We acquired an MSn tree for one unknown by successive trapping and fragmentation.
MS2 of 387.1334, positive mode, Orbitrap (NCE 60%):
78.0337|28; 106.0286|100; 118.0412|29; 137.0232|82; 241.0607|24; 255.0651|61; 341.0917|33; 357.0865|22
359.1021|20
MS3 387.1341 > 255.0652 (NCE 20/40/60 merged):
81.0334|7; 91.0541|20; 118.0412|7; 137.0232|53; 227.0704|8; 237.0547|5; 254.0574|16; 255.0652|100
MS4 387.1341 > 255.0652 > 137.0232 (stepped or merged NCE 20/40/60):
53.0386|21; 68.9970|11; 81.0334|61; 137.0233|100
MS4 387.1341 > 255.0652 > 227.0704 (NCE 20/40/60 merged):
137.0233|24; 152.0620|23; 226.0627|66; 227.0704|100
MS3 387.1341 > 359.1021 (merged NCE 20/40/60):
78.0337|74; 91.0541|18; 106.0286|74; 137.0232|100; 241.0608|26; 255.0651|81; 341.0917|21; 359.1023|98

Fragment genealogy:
C23H19N2O4+ -(C2H4)-> C21H15N2O4+
Adduct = [M+H]+
Formula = C23H18N2O4
Smiles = CCOc1ccccc1-c1cc(=O)c2ccc(NC(=O)c3ccncc3)cc2o1
